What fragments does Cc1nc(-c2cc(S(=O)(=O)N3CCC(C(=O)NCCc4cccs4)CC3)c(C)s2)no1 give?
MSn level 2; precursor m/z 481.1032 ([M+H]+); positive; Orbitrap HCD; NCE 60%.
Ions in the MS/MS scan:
Peak m/z  Intensity  assignment
242.989  100  C8H7N2O3S2+
111.026  81  C6H7S+
195.022  69
137.017  34  C6H5N2S+
82.065  34  C5H8N+
179.028  20  C8H7N2OS+
207.034  15
138.001  14
